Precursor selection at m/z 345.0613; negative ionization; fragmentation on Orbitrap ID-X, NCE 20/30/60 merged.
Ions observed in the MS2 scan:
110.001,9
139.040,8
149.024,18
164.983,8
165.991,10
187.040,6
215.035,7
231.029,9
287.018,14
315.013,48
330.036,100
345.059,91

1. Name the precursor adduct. [M-H]-
2. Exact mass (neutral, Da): 346.0689
3. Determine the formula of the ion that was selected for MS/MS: C17H13O8-
4. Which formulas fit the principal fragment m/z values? 315.013 C15H7O8-, 287.018 C14H7O7-, 187.040 C11H7O3-
5. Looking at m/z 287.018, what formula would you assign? C14H7O7-
6. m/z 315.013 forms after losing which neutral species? C2H6
7. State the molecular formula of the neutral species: C17H14O8
8. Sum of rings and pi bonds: 11
9. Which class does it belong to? O-methylated flavonoids
10. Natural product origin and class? Shikimates and Phenylpropanoids / Flavonoids
11. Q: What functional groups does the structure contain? phenol, methoxy, benzene ring
12. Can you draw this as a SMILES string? COc1c(O)cc2oc(-c3ccc(O)c(O)c3)c(OC)c(=O)c2c1O
13. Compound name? Axillarin
